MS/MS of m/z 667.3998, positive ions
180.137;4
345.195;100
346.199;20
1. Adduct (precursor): [2M+Na]+
2. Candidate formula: C18H27FN2O2
3. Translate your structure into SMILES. N1(C(=O)NCCc2ccc(F)cc2)CCCC1(CO)CC(C)C
4. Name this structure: N-[2-(4-fluorophenyl)ethyl]-2-(hydroxymethyl)-2-(2-methylpropyl)pyrrolidine-1-carboxamide
5. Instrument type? Bruker timsTOF Pro 2
6. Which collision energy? stepped 20/40/60 eV
7. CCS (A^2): 248.5
